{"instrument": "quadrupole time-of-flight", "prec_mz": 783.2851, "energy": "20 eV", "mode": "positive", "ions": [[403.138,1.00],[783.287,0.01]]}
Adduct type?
[2M+Na]+
Uncharged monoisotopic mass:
380.1485
Formula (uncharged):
C20H20N4O4
